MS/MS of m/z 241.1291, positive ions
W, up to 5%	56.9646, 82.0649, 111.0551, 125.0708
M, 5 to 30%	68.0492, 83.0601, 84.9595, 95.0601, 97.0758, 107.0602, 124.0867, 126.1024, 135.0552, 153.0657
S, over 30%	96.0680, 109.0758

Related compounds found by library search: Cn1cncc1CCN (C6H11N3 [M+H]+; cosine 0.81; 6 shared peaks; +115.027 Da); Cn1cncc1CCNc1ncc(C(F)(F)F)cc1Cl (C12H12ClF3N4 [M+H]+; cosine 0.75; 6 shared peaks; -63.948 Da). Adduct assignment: [M+H]+. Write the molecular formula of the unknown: C10H16N4O3. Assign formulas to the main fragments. 126.1024 C6H12N3+, 109.0758 C6H9N2+, 97.0758 C5H9N2+, 96.0680 C5H8N2+, 95.0601 C5H7N2+. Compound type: Organic acids and derivatives > Peptidomimetics > Hybrid peptides. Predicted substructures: carboxylic acid; amide; primary amine; imidazole. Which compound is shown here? Anserine. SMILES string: Cn1cncc1CC(NC(=O)CCN)C(=O)O. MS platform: Orbitrap ID-X. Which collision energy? NCE 60%.
